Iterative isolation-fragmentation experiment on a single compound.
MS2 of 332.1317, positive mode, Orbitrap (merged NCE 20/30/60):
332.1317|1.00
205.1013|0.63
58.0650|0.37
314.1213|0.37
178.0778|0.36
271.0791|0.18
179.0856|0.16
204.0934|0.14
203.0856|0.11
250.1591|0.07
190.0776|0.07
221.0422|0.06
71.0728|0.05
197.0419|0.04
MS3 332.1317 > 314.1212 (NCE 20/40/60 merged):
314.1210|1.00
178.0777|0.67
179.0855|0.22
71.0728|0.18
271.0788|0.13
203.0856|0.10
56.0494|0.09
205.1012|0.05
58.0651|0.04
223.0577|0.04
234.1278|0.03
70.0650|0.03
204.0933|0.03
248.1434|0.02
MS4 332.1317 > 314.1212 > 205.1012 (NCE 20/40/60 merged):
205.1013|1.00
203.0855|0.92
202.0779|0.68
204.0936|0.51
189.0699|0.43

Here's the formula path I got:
C18H22NO3S+ -(H2O)-> C18H20NO2S+ -(C2H7NO2S)-> C16H13+
Question: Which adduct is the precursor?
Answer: [M+H]+
Question: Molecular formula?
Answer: C18H21NO3S
Question: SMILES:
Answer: CN(C)CCC1c2ccccc2C(O)c2ccccc2S1(=O)=O
